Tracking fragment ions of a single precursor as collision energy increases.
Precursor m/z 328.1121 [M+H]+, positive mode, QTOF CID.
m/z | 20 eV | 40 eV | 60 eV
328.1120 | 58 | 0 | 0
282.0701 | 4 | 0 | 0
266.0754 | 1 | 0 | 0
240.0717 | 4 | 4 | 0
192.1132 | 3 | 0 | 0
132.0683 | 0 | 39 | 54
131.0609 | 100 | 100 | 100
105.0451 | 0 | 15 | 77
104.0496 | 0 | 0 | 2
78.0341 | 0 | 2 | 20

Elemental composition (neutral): C17H17N3O2S. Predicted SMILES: CCONC(=O)c1ccc(SCc2cn3ccccc3n2)cc1. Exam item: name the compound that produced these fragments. N-ethoxy-4-[({imidazo[1,2-a]pyridin-2-yl}methyl)sulfanyl]benzamide.
